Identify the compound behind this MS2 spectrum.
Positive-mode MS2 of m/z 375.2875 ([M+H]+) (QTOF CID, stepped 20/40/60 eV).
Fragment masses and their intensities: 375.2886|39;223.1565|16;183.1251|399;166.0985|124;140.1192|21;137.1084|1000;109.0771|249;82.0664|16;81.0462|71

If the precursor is [M+H]+, then M = 375.2875 - 1.0073 = 374.2802 Da.
10 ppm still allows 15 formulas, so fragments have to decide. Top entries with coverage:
C17H35FN6O2 -0.9 ppm, 93%
C20H34N6O +2.2 ppm, 100%
C18H39N4O2P -2.2 ppm, 93%
C20H34N6O was retained as the molecular formula: +2.2 ppm, RDBE 7, best fragment agreement.
Product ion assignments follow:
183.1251 C8H15N4O+, loss of C12H20N2
166.0985 C8H12N3O+, loss of C12H23N3
137.1084 C8H13N2+, loss of C12H22N4O
109.0771 C6H9N2+, loss of C14H26N4O
81.0462 C4H5N2+, loss of C16H30N4O
Structural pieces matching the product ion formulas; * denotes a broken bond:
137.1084 *C(CC)c1cnn(CC)c1
81.0462 *Cn1cc(*)cn1
Answer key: 3-(1,3-di-tert-butyl-1H-pyrazol-5-yl)-1-[1-(1-ethyl-1H-pyrazol-4-yl)propyl]urea (C20H34N6O); SMILES CC(C)(C)n1nc(C(C)(C)C)cc1NC(=O)NC(CC)c1cnn(CC)c1
